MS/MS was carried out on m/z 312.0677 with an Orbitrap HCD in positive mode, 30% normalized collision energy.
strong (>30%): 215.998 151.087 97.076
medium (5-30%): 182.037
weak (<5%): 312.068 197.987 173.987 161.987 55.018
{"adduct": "[M+H]+", "neutral_mass": "311.0592", "precursor_ion": "C14H16Cl2N3O+", "fragments": "215.998 C9H8Cl2NO+; 182.037 C9H9ClNO+; 151.087 C8H11N2O+; 97.076 C5H9N2+; 55.018 C3H3O+", "formula": "C14H15Cl2N3O", "rdbe": "8", "groups": "amide; benzene ring; pyrazole; aryl chloride", "smiles": "Cc1cc(C)n(CCC(=O)Nc2cc(Cl)cc(Cl)c2)n1"}
